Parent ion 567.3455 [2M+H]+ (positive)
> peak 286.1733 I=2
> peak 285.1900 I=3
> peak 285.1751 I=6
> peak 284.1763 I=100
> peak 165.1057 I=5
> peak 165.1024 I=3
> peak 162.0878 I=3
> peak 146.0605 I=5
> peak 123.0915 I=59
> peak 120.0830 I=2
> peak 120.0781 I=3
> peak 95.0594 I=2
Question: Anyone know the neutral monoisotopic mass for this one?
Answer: 283.1685
Question: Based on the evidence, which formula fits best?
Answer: C17H21N3O
Question: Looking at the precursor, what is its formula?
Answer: C34H43N6O2+
Question: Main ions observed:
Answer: 284.1763 C17H22N3O+, 165.1024 C9H13N2O+, 146.0605 C9H8NO+, 123.0915 C7H11N2+
Question: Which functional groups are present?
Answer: amide; benzene ring; pyrazole
Question: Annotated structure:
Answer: Cc1n[nH]c(C)c1C(C)CC(=O)N1CCc2ccccc21
Question: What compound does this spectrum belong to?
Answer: 1-(2,3-dihydro-1H-indol-1-yl)-3-(3,5-dimethyl-1H-pyrazol-4-yl)butan-1-one
Question: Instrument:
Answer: Bruker timsTOF Pro 2
Question: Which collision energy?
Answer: 20/40/60 eV combined
Question: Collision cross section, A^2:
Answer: 237.2
